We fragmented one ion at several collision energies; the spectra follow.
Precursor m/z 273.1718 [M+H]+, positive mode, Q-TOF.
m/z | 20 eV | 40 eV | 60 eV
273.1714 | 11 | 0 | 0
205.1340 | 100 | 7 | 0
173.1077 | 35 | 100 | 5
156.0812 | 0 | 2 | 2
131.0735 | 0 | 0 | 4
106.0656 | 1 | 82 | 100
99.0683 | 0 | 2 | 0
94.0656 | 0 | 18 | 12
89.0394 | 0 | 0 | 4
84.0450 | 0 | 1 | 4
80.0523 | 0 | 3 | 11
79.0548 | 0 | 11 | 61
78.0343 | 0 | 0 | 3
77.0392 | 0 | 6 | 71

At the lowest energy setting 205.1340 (C12H17N2O+) is the base peak; at the highest, 106.0656 (C7H8N+) is.
{"fragments": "205.1340 C12H17N2O+, 173.1077 C11H13N2+, 106.0656 C7H8N+, 94.0656 C6H8N+, 77.0392 C6H5+", "formula": "C15H20N4O", "smiles": "COC1CC(c2ncc[nH]2)N(Cc2cccc(C)n2)C1", "name": "2-{[(2S,4R)-2-(1H-imidazol-2-yl)-4-methoxypyrrolidin-1-yl]methyl}-6-methylpyridine"}
